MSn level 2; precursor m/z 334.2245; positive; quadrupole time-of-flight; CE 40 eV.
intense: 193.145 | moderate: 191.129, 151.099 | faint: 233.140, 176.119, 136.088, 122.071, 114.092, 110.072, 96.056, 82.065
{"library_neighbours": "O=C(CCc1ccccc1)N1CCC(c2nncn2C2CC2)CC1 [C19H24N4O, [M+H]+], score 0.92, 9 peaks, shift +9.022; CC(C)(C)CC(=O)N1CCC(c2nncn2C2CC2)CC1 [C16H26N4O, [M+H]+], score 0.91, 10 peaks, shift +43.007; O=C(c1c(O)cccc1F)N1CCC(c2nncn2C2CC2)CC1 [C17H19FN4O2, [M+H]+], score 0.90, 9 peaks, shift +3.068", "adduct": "[M+H]+", "candidate_formulas": "C17H27N5O2 (+2.2 ppm), C16H32ClN3O2 (-3.2 ppm), C12H28ClN9 (+4.8 ppm), C15H26F3N5 (+9.6 ppm); 13 CHNOPSFCl formulas within 10 ppm", "formula": "C17H27N5O2", "precursor_ion": "C17H28N5O2+", "smiles": "CC(C)(C)C(=O)NCC(=O)N1CCC(c2nncn2C2CC2)CC1", "name": "N-{2-[4-(4-cyclopropyl-4H-1,2,4-triazol-3-yl)piperidin-1-yl]-2-oxoethyl}-2,2-dimethylpropanamide"}
